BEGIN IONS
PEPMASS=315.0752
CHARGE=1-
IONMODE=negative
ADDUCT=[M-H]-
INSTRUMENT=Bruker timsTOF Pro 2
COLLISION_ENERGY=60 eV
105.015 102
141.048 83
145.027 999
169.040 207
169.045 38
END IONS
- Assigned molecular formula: C17H11F3N2O
- Annotate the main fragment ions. 169.040 C10H5N2O-, 145.027 C7H4F3-
- Substructures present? amide, benzene ring, pyridine, trifluoromethyl
- Identify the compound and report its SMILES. c1ccc(C(=O)Nc2cccc3cnccc23)cc1C(F)(F)F
